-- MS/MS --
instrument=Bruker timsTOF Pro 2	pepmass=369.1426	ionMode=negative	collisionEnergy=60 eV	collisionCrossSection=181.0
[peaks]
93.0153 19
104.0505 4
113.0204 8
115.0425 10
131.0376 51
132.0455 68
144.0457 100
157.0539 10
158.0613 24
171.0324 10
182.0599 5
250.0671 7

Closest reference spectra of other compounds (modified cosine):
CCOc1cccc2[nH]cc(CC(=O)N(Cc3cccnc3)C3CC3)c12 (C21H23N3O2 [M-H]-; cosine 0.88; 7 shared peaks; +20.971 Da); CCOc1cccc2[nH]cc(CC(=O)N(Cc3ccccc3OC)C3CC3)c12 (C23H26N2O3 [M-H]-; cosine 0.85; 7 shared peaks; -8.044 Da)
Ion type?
[M-H]-
Formula:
C21H20F2N2O2
Peak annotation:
144.0457 C9H6NO-; 132.0455 C8H6NO-; 131.0376 C8H5NO-
Putative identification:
N-cyclopropyl-N-[(2,4-difluorophenyl)methyl]-2-(4-methoxy-1H-indol-3-yl)acetamide
Compound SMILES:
COc1cccc2[nH]cc(CC(=O)N(Cc3ccc(F)cc3F)C3CC3)c12
